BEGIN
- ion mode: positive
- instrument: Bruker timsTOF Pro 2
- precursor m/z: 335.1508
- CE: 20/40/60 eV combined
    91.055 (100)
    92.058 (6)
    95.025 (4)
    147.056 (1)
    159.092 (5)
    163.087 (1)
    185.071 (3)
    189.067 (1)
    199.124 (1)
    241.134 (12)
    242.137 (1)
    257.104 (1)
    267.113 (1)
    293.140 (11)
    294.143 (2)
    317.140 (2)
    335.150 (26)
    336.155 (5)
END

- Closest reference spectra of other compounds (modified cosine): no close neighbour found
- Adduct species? [M+H]+
- Candidate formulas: C19H18N4O2 (+1.6 ppm), C18H23ClN2O2 (-3.8 ppm), C9H24FN4O6P (+5.3 ppm); 57 CHNOPSFCl formulas within 10 ppm
- Neutral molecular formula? C19H18N4O2
- Product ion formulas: 293.140 C17H17N4O+; 159.092 C10H11N2+; 95.025 C4H3N2O+; 91.055 C7H7+
- Characteristic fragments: 91.055 = benzyl/tropylium
- SMILES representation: c1ccc(Cn2cc(C(=O)Nc3cccc(NC(C)=O)c3)cn2)cc1
